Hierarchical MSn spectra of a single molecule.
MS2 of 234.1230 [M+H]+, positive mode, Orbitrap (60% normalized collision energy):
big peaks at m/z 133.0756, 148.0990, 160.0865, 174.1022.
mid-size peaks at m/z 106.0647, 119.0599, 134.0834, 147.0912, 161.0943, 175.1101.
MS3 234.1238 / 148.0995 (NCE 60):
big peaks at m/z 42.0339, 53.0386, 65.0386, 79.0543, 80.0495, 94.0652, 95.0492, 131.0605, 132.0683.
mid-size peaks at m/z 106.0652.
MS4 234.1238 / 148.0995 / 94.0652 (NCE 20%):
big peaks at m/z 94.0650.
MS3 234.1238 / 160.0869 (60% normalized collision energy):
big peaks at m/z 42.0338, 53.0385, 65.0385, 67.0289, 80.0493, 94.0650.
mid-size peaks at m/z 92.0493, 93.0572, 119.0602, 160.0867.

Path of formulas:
C12H16N3O2+, minus C3H6O2 gives C9H10N3+
FORMULA: C12H15N3O2
SMILES: O=C(O)CCc1c(C)nc2cc(C)nn2c1C
